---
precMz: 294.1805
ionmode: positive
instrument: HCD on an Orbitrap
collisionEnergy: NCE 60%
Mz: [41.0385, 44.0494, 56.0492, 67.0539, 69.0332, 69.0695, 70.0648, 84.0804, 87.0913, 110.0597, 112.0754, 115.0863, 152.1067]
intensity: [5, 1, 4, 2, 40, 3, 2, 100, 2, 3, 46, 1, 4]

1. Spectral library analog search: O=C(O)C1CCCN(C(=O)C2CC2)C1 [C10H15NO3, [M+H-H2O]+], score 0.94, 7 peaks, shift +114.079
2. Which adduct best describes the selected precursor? [M+H]+
3. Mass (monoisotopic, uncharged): 293.1739
4. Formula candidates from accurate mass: C10H24ClN7O (+0.5 ppm), C9H24N7O2P (+1.1 ppm), C15H23N3O3 (-2.4 ppm), C15H26ClF2N (+3.5 ppm), C8H23N9OS (-4.8 ppm); 7 CHNOPSFCl formulas within 5 ppm
5. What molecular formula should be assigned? C15H23N3O3
6. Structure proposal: C1CN(C(=O)C2CCCN(C(=O)C3CC3)C2)C(C)C(=O)N1
